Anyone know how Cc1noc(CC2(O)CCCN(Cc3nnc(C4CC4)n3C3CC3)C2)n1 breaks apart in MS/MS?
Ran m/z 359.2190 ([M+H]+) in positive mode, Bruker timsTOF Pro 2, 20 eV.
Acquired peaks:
359.2200 | 100; 341.2085 | 6; 210.1242 | 92; 162.1025 | 2; 150.1030 | 37
Ion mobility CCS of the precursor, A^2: 187.2
